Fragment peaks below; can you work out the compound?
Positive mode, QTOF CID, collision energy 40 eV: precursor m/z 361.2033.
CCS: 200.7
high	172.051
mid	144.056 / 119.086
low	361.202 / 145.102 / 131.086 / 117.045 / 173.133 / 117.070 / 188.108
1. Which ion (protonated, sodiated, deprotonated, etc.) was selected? [M+H]+
2. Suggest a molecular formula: C22H24N4O
3. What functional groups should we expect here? amide, benzene ring, piperidine
4. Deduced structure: CCc1ccc(C2CCN(C(=O)c3ccc(-c4ncn[nH]4)cc3)CC2)cc1
